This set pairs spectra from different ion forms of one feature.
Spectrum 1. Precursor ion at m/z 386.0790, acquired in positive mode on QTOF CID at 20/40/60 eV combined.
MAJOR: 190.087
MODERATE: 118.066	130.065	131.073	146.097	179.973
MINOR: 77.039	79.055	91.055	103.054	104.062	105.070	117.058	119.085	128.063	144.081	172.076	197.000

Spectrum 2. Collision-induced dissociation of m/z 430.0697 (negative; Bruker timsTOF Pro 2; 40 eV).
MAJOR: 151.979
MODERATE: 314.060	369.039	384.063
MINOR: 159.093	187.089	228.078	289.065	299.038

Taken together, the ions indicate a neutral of 385.0717 from 386.0790 as [M+H]+, 385.0715 from 430.0697 as [M+HCOO]-.
formula	C16H14F3N3O3S
fragments	from the [M+HCOO]- precursor, 384.063 C16H13F3N3O3S-, 314.060 C15H12N3O3S-, 151.979 C4HF3NS-
smiles	CC(NC(=O)c1csc(C(F)(F)F)n1)c1cccc(N2CCOC2=O)c1
